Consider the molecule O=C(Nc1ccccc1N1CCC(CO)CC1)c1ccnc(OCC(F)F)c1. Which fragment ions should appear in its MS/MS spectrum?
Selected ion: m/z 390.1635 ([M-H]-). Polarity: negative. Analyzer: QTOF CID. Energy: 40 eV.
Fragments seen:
**moderate (5-30%)** 231.110 201.103 [C12H13N2O-] 350.148 [C20H20N3O3-] 110.041 [C6H5FN-] 324.128 [C19H16F2N3-] 324.136 [C18H18N3O3-]
**major (30-100%)** 133.040 [C7H5N2O-] 118.030 [C7H4NO-] 158.042 [C7H6F2NO-] 93.021 [C5H3NO-] 138.036 [C7H5FNO-] 390.163 [C20H22F2N3O3-]
